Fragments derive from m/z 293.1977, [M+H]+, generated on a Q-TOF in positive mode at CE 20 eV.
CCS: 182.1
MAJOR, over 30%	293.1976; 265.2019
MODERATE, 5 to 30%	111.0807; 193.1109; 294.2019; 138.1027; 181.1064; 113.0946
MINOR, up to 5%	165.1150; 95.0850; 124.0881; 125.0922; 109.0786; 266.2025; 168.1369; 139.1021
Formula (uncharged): C15H24N4O2. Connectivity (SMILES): CC1CC(CN2CCN(c3cnn(C)c3)C(=O)C2)CCO1.
